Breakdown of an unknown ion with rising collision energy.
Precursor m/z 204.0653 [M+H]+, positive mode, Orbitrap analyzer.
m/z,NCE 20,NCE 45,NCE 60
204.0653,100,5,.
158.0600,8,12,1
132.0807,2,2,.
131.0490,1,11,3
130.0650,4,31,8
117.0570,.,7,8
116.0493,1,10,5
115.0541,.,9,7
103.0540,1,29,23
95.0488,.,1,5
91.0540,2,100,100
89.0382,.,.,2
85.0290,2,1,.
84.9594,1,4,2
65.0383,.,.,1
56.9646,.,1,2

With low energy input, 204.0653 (C11H10NO3+) is the prominent product ion; with high energy input, 91.0540 (C7H7+) is.
fragments: 158.0600 C10H8NO+, 130.0650 C9H8N+, 91.0540 C7H7+
formula: C11H9NO3
smiles: O=C(O)c1ncc(Cc2ccccc2)o1
